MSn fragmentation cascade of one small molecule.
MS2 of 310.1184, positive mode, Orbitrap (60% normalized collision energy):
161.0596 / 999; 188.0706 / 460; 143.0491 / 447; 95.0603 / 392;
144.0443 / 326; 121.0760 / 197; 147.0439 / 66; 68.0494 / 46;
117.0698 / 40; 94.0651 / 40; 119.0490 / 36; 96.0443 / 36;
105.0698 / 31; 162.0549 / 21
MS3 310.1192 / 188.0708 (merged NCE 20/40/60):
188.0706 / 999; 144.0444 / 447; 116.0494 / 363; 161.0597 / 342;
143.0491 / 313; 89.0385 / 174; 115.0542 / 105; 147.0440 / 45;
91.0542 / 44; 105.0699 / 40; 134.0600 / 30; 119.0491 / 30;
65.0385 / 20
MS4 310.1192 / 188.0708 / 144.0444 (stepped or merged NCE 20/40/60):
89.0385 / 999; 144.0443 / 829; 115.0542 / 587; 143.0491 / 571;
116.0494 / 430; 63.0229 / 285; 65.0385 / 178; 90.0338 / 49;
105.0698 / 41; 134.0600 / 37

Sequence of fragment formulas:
C17H16N3O3+, minus C6H6N2O gives C11H10NO2+, minus C2H4O gives C9H6NO+
What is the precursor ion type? [M+H]+
Which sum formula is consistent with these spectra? C17H15N3O3
Q: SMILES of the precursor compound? Cc1ccc2c(c1)C(=O)N(C(C)C(=O)Nc1cccnc1)C2=O
